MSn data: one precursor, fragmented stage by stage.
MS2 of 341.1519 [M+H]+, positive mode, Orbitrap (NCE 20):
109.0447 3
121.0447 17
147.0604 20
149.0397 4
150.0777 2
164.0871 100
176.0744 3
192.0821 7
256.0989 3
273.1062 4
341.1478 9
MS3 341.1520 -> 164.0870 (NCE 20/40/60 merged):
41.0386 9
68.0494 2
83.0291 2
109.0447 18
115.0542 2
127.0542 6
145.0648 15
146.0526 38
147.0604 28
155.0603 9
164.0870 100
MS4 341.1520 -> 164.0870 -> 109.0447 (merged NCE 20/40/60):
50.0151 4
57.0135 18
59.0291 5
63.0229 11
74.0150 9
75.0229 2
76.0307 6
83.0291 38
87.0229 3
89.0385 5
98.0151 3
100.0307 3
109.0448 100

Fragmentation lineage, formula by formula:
C17H18FN6O+ -(C7H7N5O)-> C10H11FN+ -(C3H5N)-> C7H6F+
Question: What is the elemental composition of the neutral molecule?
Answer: C17H17FN6O
Question: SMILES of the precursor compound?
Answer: Cn1cc(-c2cn(C(C(=O)NC3CC3)c3ccc(F)cc3)nn2)cn1
